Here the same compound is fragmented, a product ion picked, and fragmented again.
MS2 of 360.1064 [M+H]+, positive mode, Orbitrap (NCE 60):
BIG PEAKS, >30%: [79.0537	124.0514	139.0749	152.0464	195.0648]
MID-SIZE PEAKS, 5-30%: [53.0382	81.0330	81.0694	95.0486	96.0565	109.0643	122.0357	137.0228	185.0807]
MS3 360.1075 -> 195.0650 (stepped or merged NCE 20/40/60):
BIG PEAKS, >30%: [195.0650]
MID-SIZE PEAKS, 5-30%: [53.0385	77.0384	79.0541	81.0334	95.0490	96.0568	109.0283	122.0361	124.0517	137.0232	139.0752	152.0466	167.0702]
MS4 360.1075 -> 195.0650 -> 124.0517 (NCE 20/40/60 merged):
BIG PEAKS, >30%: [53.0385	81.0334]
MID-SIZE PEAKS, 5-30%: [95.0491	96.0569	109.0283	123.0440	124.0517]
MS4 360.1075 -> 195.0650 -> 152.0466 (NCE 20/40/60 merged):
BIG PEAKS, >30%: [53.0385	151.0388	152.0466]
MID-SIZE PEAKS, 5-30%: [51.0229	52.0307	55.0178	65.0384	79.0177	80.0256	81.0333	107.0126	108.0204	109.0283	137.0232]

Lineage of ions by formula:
C18H18NO7+ -(C8H7NO3)-> C10H11O4+ -(C3H3O2)-> C7H8O2+
C18H18NO7+ -(C8H7NO3)-> C10H11O4+ -(C2H3O)-> C8H8O3+
1. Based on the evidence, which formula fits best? C18H17NO7
2. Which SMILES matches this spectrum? COc1cc(C(=O)OCc2cc(-c3ccco3)on2)cc(OC)c1OC
